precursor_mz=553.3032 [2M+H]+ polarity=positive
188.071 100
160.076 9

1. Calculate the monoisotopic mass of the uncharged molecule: 276.1474
2. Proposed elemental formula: C15H20N2O3
3. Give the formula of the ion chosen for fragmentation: C30H41N4O6+
4. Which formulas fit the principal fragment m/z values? 188.071 C11H10NO2+, 160.076 C10H10NO+
5. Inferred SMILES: CCN1CC(C(=O)Nc2ccccc2COC)CC1=O
6. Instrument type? Bruker timsTOF Pro 2
7. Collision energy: 60 eV
8. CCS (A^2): 228.2
